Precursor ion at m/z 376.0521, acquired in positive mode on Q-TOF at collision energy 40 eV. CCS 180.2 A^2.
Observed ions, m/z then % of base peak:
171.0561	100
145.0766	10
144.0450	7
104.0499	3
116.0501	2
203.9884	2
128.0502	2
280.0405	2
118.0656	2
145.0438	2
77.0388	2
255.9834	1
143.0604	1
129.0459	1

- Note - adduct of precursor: [M+H]+
- Which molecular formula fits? C17H14ClN3O3S
- Rings/DBs: 12
- Give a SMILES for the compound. CS(=O)(=O)c1cc(NC(=O)c2cnn(-c3ccccc3)c2)ccc1Cl
